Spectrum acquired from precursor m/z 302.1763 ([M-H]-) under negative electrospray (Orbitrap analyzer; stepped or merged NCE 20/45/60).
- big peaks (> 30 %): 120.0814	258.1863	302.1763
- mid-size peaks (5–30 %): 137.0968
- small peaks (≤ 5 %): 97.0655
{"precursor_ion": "C18H24NO3-", "formula": "C18H25NO3", "groups": "carboxylic acid, amide, benzene ring", "smiles": "c1(C)cc(NC(=O)C2CCC(C)(C(=O)O)C2(C)C)ccc1C"}
